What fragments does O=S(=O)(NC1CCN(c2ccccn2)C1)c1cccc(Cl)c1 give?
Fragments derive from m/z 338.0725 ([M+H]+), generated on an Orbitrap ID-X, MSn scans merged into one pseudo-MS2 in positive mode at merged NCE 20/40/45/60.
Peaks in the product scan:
<peaks>
51.0229 : 10 C4H3+
78.0337 : 19 C5H4N+
79.0415 : 10 C5H5N+
96.0443 : 28
107.0602 : 37 C6H7N2+
108.0679 : 10 C6H8N2+
119.0602 : 42 C7H7N2+
131.0603 : 27 C8H7N2+
132.0681 : 29 C8H8N2+
145.0758 : 8 C9H9N2+
147.0915 : 100 C9H11N2+
338.0723 : 91 C15H17ClN3O2S+
</peaks>
